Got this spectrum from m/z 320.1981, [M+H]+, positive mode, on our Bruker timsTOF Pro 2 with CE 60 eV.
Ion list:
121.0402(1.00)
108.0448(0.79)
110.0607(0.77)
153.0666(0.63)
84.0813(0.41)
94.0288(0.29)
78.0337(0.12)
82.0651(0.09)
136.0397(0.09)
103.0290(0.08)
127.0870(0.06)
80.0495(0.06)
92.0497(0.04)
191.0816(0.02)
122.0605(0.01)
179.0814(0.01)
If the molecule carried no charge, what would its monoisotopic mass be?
319.1896
Formula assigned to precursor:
C17H26N3O3+
Which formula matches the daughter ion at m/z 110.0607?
C6H8NO+
Informative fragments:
84.0813 = tetrahydropyridinium (piperidine type)
Composition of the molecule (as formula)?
C17H25N3O3
What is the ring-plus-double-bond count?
7
Identify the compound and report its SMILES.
CC(C)CC(=O)N1CCC(NC(=O)c2cccc(=O)n2C)CC1
